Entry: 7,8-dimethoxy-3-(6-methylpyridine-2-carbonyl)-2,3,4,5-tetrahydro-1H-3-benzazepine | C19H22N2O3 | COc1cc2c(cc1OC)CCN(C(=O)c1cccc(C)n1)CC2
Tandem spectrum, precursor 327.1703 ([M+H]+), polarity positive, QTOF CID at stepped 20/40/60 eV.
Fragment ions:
m/z	Abundance (%)	label
65.039	7
92.050	94	C6H6N+
120.045	8	C7H6NO+
160.086	5
176.084	3	C11H12O2+
179.107	3	C11H15O2+
191.105	4	C12H15O2+
206.119	2	C12H16NO2+
327.171	100	C19H23N2O3+
Collision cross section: 169.8
